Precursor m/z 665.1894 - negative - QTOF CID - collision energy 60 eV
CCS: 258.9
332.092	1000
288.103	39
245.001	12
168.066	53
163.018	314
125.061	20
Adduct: [2M-H]-
Formula: C15H15F4NO3
Fragments: 332.092 C15H14F4NO3-, 168.066 C8H10NO3-
Smiles: O=C(NC1CCC(C(=O)O)CC1)c1ccc(F)c(C(F)(F)F)c1
Name: 4-[4-fluoro-3-(trifluoromethyl)benzamido]cyclohexane-1-carboxylic acid
